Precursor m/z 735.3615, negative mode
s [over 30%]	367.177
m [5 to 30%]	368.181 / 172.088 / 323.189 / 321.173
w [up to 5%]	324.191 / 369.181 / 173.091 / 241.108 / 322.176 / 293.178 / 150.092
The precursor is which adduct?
[2M-H]-
State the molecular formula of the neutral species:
C20H24N4O3
Report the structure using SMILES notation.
Cc1nc(C)n(-c2ccc(C(=O)N3C(C(=O)O)CC4CCCCC43)cc2)n1
Proposed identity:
1-[4-(3,5-dimethyl-1H-1,2,4-triazol-1-yl)benzoyl]-octahydro-1H-indole-2-carboxylic acid
MS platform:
Bruker timsTOF Pro 2
Energy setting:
20/40/60 eV combined
Collision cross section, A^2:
271.4
